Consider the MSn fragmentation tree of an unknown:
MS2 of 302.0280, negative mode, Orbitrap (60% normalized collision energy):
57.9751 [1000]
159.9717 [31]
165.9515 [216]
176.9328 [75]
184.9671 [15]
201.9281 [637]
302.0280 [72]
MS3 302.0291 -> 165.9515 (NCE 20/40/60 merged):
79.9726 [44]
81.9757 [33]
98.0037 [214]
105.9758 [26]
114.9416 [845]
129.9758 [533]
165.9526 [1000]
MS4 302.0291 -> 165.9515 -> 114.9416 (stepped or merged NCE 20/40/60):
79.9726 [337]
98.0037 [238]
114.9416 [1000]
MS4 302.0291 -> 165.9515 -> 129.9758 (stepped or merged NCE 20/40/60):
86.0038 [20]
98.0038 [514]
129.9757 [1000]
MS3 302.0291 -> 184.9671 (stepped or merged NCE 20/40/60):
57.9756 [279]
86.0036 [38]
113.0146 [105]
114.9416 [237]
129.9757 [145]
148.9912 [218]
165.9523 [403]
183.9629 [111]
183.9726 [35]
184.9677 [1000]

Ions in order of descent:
C12H14Cl2N3S- -(C5H13ClN2)-> C7HClNS- -(C3HN)-> C4ClS-
Q: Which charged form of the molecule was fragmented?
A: [M-H]-
Q: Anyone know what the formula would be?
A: C12H15Cl2N3S
Q: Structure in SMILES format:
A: CN1CCN(C(=S)Nc2ccc(Cl)c(Cl)c2)CC1
